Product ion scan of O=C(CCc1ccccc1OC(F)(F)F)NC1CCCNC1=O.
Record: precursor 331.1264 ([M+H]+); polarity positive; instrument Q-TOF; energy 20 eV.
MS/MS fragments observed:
big peaks, 30-100%: 115.087 [C5H11N2O+] | mid-size peaks, 5-30%: 331.128 [C15H18F3N2O3+] 313.117 [C15H16F3N2O2+] 189.053 [C9H8F3O+] 285.121 [C14H16F3N2O+] | small peaks, 0-5%: 70.065 [C4H8N+] 217.048 [C10H8F3O2+]
